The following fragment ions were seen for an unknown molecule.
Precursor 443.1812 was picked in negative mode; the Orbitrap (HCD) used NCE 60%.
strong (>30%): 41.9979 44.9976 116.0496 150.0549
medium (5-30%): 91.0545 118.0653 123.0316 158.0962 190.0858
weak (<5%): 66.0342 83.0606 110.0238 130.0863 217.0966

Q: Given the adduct [M+HCOO]-, what is the neutral mass? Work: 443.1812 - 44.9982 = 398.1830 Da.
formula_candidates=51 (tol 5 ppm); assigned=C22H26N2O5; error=-3.0 ppm; rdbe=11
Main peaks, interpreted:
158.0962 C11H12N-, loss of C12H15NO7
150.0549 C8H8NO2-, loss of C15H19NO5
118.0653 C8H8N-, loss of C15H19NO7
116.0496 C8H6N-, loss of C15H21NO7
91.0545 C7H7-, loss of C16H20N2O7
44.9976 CHO2-, loss of C22H26N2O5
41.9979 CNO-, loss of C22H27NO6; cyanate
Annotation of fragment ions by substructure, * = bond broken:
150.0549 *NC(=O)c1cccc(OC)c1
118.0653 *NC(*)Cc1ccccc1
116.0496 *NC(*)Cc1ccccc1
91.0545 *Cc1ccccc1
So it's COC(=O)C(Cc1ccccc1)NC(=O)CCCNC(=O)c1cccc(OC)c1, which fits C22H26N2O5.
